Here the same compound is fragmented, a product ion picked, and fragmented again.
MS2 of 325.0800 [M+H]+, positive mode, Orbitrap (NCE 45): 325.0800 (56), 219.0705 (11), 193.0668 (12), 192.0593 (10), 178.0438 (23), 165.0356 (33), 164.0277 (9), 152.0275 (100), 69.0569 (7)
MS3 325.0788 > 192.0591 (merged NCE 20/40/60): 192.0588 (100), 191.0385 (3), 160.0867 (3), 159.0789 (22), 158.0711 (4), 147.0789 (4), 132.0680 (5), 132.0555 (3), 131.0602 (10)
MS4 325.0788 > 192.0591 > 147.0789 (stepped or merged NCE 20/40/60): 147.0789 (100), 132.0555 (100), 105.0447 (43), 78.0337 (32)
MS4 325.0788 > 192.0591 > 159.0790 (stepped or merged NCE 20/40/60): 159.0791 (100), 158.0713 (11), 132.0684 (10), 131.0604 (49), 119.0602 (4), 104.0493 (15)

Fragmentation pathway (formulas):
C13H17N4O2S2+ -(C4H7NO2S)-> C9H10N3S+ -(CHS)-> C8H9N3+
C13H17N4O2S2+ -(C4H7NO2S)-> C9H10N3S+ -(HS)-> C9H9N3+
Write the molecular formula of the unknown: C13H16N4O2S2
2D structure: N1(S(=O)(=O)C2CC2)CCN(c2ncnc3sccc23)CC1
